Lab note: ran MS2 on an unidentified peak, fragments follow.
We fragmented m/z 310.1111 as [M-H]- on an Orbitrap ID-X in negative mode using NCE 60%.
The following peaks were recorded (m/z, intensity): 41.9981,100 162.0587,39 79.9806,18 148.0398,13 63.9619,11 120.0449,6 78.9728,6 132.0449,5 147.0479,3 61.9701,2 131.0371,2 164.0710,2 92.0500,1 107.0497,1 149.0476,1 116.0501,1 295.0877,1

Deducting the [M-H]- adduct from the precursor gives 310.1111 + 1.0073 = 311.1184 Da.
We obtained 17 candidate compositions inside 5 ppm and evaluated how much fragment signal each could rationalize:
C9H22N5O3PS +0.9 ppm, 90%
C15H21NO4S -2.4 ppm, 100%
C8H18FN7O3S +2.5 ppm, 91%
Chosen: C15H21NO4S. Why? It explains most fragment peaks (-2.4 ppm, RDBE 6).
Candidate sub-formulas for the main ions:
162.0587 C6H12NO2S-, loss of C9H8O2
148.0398 C8H6NO2-, loss of C7H14O2S
132.0449 C8H6NO-, loss of C7H14O3S
120.0449 C7H6NO-, loss of C8H14O3S
79.9806 H2NO2S-, loss of C15H18O2
78.9728 HNO2S-, loss of C15H19O2
63.9619 O2S-, loss of C15H20NO2
41.9981 CNO-, loss of C14H20O3S; cyanate
Correct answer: COc1ccc(C(=O)NS(=O)(=O)C2CCCCC2)c(C)c1 with formula C15H21NO4S
